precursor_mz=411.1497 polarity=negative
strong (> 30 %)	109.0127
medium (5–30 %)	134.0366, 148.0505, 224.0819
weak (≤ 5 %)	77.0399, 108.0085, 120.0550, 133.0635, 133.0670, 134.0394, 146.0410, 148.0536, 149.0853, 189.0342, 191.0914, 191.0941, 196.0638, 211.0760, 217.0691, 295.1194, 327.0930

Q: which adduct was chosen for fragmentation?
[M-H]-
Identify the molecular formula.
C21H24N4O3S
Interpreted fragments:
148.0505 C7H6N3O-; 134.0366 C6H4N3O-; 109.0127 C6H5S-
Can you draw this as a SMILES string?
O=C1CN(c2ccc(NC(=O)c3ccccc3SCC3CCCO3)cn2)CCN1
Which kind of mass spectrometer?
Bruker timsTOF Pro 2
Which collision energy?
60 eV
Collision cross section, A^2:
206.0
